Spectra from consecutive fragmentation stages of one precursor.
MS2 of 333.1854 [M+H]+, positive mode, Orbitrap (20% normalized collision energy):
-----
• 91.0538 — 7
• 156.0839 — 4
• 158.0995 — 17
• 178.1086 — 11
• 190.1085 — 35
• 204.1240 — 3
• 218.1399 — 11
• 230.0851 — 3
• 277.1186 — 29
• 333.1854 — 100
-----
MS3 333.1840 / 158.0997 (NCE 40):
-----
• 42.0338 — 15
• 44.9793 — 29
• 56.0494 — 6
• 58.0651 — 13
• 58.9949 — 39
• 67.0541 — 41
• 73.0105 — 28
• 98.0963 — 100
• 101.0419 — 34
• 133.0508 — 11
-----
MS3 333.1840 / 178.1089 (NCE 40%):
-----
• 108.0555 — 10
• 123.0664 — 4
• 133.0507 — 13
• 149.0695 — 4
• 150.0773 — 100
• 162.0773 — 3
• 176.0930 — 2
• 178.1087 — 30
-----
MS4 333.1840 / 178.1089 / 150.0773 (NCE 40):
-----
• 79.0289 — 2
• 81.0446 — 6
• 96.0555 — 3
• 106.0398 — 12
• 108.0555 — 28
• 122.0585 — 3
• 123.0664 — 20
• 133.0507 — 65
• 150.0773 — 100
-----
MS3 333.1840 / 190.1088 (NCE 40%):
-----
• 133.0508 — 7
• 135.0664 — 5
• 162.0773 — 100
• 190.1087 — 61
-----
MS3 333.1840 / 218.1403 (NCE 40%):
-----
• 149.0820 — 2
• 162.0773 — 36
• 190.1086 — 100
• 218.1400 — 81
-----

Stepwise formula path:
C16H25N6S+, minus C8H9N5 gives C8H16NS+
C16H25N6S+, minus C8H13NS gives C8H12N5+, minus C2H4 gives C6H8N5+
C16H25N6S+, minus C7H13NS gives C9H12N5+
C16H25N6S+, minus C5H9NS gives C11H16N5+
1. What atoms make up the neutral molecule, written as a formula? C16H24N6S
2. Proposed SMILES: Cn1cnc2c(N3CCCN(C4CCSCC4)CC3)ncnc21
